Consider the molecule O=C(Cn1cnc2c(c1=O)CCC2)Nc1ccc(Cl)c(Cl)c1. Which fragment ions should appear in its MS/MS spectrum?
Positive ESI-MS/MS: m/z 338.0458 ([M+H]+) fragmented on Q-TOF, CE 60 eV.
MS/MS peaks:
strong (>30%): 82.0654 110.0603 137.0712 [C7H9N2O+]
medium (5-30%): 80.0498 94.0653 109.0764 [C6H9N2+] 122.0714 [C6H8N3+] 137.0348 [C6H5N2O2+] 138.0106 [C7H5ClN+] 139.0186 167.0138 173.9877 [C7H6Cl2N+]
